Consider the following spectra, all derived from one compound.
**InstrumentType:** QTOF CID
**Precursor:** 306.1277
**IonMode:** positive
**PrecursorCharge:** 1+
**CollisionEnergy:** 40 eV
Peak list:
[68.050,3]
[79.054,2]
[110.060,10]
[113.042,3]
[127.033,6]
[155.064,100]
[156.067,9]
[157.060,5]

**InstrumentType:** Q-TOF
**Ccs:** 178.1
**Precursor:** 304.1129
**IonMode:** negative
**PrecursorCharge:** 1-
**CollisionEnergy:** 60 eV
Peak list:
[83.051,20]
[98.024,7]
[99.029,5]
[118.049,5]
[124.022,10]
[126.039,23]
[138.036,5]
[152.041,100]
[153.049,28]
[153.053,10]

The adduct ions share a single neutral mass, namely 305.1204 from 306.1277 as [M+H]+, 305.1202 from 304.1129 as [M-H]-.
Determine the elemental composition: C15H19N3O2S. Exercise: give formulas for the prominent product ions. from the [M+H]+ precursor, 155.064 C7H11N2S+; 127.033 C5H7N2S+; 110.060 C6H8NO+; 68.050 C4H6N+. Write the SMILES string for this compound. Cc1noc(C)c1CCC(=O)Nc1nc2c(s1)CCCC2.
